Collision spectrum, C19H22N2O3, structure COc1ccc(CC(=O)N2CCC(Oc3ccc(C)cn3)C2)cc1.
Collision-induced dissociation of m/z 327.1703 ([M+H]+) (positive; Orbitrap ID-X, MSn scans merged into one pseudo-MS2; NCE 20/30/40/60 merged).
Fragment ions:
70.0648 (rel. int. 1.00)
121.0646 (rel. int. 0.51)
218.1175 (rel. int. 0.48)
110.0598 (rel. int. 0.38)
327.1703 (rel. int. 0.35)
65.0384 (rel. int. 0.21)
162.0911 (rel. int. 0.16)
78.0463 (rel. int. 0.15)
